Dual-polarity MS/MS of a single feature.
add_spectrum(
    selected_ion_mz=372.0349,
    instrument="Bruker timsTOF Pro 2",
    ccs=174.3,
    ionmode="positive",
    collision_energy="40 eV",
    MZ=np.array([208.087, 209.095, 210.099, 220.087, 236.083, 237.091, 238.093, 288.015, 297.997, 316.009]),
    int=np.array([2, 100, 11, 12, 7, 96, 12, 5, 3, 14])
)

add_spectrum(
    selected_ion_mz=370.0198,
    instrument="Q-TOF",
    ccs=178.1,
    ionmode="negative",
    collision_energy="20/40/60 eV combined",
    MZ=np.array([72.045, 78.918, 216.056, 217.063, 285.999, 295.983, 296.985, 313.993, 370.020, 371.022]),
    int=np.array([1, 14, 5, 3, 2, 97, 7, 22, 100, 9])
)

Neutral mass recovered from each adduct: 371.0276 from 372.0349 as [M+H]+, 371.0271 from 370.0198 as [M-H]-.
{"formula": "C17H14BrN3O2", "fragments": "from the [M+H]+ precursor, 316.009 C14H11BrN3O+; 297.997 C14H9BrN3+; 288.015 C13H11BrN3+; 236.083 C14H10N3O+; 220.087 C14H10N3+", "smiles": "CCC(=O)Nc1cc(Br)ccc1-c1nc2ccccc2nc1O"}
